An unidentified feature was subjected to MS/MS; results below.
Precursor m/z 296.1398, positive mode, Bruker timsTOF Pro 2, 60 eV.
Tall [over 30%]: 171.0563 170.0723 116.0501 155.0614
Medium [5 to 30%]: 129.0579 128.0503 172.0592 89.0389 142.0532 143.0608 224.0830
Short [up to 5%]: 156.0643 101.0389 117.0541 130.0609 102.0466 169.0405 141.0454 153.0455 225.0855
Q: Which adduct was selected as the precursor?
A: [M+H]+
Q: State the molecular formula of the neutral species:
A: C17H17N3O2
Q: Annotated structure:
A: c1(-c2noc(C3CC(OCC)C3)n2)ccc2ncccc2c1
